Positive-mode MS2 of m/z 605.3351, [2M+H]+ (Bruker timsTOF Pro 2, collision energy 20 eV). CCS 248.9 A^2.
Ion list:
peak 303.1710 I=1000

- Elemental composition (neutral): C17H22N2O3
